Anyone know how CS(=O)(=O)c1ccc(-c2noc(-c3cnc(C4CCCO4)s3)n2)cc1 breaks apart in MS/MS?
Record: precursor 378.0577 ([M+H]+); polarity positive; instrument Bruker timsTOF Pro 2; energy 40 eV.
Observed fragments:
mass/charge = 136.0223,137.0301,152.0173,154.0325,164.0175,253.0674,265.0103,269.0628,280.0543,281.0623,348.0475,360.0481
Intensity = 0.194,0.237,0.081,0.077,0.136,0.180,0.105,0.093,0.238,1.000,0.137,0.288
ion = C7H6NS+,C7H7NS+,C7H6NOS+,C7H8NOS+,-,-,-,-,C15H10N3OS+,-,C15H14N3O3S2+,C16H14N3O3S2+
